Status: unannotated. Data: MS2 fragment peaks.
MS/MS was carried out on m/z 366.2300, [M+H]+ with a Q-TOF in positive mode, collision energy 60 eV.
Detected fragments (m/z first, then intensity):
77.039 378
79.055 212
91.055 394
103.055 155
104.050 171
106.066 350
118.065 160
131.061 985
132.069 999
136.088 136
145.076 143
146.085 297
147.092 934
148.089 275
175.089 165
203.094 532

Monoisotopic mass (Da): 365.2216
Q: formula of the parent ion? C21H28N5O+
Annotation, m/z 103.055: C8H7+
Which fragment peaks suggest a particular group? 91.055 = benzyl/tropylium, 77.039 = phenyl
What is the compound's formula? C21H27N5O
Connectivity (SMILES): Cc1nn(C)c(C)c1-c1cc(C(=O)N(C)C(c2ccccc2)C(C)C)[nH]n1
